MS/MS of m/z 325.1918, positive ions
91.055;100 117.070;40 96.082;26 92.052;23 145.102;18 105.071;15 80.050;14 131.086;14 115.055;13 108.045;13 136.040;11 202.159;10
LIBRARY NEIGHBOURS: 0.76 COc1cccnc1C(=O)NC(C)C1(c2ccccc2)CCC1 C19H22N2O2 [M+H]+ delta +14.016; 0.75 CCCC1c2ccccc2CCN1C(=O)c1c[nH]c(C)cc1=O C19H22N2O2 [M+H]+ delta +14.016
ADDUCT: [M+H]+
NEUTRAL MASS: 324.1838
FORMULA: C20H24N2O2
PRECURSOR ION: C20H25N2O2+
FRAGMENTS: 145.102 C11H13+, 131.086 C10H11+, 117.070 C9H9+, 115.055 C9H7+, 105.071 C8H9+, 96.082 C6H10N+, 91.055 C7H7+, 80.050 C5H6N+
DIAGNOSTIC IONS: 91.055 = benzyl/tropylium
RDBE: 10
SMILES: CC1(CCc2ccccc2)CCN(Cc2ncccc2C(=O)O)C1
INSTRUMENT: Bruker timsTOF Pro 2
COLLISION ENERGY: 60 eV
CCS: 176.4
